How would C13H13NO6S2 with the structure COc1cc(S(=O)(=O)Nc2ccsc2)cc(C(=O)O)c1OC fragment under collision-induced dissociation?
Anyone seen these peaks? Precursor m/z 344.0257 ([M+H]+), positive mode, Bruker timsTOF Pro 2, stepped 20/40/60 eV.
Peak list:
abundant (> 30 %): 151.003 / 164.047 / 166.026
less abundant (5–30 %): 110.034 / 137.025 / 138.032 / 166.035 / 202.011
CCS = 244.3
